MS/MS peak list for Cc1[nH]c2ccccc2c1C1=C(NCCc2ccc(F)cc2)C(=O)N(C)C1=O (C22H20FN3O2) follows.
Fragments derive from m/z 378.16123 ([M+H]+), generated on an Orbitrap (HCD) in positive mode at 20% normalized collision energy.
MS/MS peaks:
(378.16135,42)(C22H21FN3O2+) (269.11078,4) (256.10791,3)(C14H14N3O2+) (255.10031,5)(C14H13N3O2+) (223.14269,2) (156.08853,4) (155.08502,4) (130.06470,16)(C9H8N+) (123.05997,100)(C8H8F+) (103.05379,2)(C8H7+)
